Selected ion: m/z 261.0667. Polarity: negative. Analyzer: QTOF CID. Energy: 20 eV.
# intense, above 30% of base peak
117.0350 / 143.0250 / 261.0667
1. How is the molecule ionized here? [M-H]-
2. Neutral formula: C16H10N2O2
3. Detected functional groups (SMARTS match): amide, nitrile, benzene ring, furan
4. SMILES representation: N#Cc1cccc(NC(=O)c2cc3ccccc3o2)c1
5. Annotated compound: N-(3-cyanophenyl)-1-benzofuran-2-carboxamide
